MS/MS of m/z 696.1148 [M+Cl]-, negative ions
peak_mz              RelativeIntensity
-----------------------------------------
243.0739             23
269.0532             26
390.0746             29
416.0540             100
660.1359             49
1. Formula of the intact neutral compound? C32H23ClF3N7O4
2. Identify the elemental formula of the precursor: C32H23Cl2F3N7O4-
3. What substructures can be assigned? amide; urea; benzene ring; pyridine; trifluoromethyl; aryl chloride
4. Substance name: EGFR-IN-8
5. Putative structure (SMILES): O=C(Nc1cccc(-c2nc(-c3ccc(NC(=O)c4cccnc4)cc3Cl)no2)c1)Nc1ccc(NC(=O)C2CC2)c(C(F)(F)F)c1
6. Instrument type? Orbitrap ID-X
7. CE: 15% (normalized)
